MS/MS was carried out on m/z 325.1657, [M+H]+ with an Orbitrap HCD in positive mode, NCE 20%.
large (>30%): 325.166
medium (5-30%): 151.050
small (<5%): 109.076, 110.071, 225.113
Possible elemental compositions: C14H25FO7 (0.0 ppm), C10H21F5N4O2 (-0.1 ppm), C18H20N4O2 (-0.6 ppm), C11H17FN10O (+4.1 ppm), C15H21FN4O3 (-4.1 ppm); 18 CHNOPSFCl formulas within 5 ppm
Elemental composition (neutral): C18H20N4O2
Total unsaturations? 11
Proposed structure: CN(CC1COCCO1)c1cc(-c2ccccc2)nc2ccnn12
